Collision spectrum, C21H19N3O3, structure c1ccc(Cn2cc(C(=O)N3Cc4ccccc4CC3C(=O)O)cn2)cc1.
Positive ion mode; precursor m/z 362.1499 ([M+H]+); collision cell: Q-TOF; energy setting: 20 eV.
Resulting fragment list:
91.0551: 604 (C7H7+)
92.0639: 103 (C7H8+)
132.0799: 176 (C9H10N+)
132.0907: 190
176.0706: 273 (C10H10NO2+)
185.0711: 999 (C11H9N2O+)
222.1284: 368
226.1154: 75
254.0934: 90 (C14H12N3O2+)
268.1325: 809
268.1467: 522
362.1495: 772 (C21H20N3O3+)
CCS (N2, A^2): 259.0
